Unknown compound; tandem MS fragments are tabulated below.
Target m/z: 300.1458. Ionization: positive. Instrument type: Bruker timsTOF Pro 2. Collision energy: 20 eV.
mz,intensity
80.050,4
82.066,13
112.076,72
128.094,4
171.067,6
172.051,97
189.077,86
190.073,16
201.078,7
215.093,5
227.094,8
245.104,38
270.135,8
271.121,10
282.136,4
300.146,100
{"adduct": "[M+H]+", "neutral_mass": "299.1382", "formula": "C15H17N5O2", "rdbe": "10", "smiles": "C1(NC2COC2)CN(C(=O)c2ncn(-c3ccccc3)n2)C1"}
